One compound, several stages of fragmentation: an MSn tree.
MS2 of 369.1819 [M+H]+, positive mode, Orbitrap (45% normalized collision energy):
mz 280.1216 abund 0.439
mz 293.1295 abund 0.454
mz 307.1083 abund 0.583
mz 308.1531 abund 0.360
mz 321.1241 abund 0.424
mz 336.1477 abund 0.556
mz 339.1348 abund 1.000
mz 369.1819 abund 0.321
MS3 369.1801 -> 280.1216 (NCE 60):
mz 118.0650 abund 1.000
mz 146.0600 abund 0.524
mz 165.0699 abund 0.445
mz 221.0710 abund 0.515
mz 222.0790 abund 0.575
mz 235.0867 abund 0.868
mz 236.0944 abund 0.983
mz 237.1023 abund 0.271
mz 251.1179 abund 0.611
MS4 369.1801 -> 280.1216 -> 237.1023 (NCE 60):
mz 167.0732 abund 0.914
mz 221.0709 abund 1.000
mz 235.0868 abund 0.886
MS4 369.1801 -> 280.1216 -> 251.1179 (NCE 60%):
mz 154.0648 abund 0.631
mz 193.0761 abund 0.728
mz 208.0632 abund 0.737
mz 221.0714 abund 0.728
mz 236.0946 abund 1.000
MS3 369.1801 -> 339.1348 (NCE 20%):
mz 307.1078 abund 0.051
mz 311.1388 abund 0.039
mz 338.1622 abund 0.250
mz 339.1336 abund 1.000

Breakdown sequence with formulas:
C21H25N2O4+ -(C4H9O2)-> C17H16N2O2+ -(C2H3O)-> C15H13N2O+
C21H25N2O4+ -(C4H9O2)-> C17H16N2O2+ -(CHO)-> C16H15N2O+
C21H25N2O4+ -(C2H6)-> C19H19N2O4+
{"formula": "C21H24N2O4", "smiles": "CCOc1ccc(-c2cn(C)nc2-c2cc(OC)c(OC)c(OC)c2)cc1", "name": "Tubulin inhibitor 1"}
